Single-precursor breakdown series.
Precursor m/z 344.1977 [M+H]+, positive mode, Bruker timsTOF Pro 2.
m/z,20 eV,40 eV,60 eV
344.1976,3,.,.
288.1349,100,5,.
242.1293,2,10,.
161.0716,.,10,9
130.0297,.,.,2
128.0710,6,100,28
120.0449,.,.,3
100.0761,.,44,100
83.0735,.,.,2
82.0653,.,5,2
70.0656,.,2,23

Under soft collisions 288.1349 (C15H18N3O3+) leads; under hard collisions 100.0761 (C5H10NO+) leads.
Which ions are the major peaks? 288.1349 C15H18N3O3+; 161.0716 C9H9N2O+; 128.0710 C6H10NO2+; 100.0761 C5H10NO+; 70.0656 C4H8N+
Best-fit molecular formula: C19H25N3O3
Annotation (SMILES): Cn1c(CN2CCCC2C(=O)OC(C)(C)C)nc2ccccc2c1=O
Title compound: tert-butyl (2S)-1-[(3-methyl-4-oxo-3,4-dihydroquinazolin-2-yl)methyl]pyrrolidine-2-carboxylate
